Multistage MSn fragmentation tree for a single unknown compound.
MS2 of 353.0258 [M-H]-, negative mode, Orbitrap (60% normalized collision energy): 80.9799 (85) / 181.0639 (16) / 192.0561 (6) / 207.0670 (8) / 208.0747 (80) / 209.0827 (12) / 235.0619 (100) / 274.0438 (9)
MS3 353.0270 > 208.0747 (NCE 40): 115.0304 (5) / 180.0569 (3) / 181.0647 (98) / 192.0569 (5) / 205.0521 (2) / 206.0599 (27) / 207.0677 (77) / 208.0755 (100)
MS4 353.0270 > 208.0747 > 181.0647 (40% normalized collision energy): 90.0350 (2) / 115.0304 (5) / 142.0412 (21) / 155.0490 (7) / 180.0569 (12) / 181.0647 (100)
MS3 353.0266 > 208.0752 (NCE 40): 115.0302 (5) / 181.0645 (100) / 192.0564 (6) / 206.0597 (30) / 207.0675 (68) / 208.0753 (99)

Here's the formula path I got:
C17H10ClN4OS- -(C5H2ClOS)-> C12H8N4- -(CHN)-> C11H7N3-
{"formula": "C17H11ClN4OS", "smiles": "O=C(Nc1ccc(-c2nc3ccncc3[nH]2)cc1)c1csc(Cl)c1"}
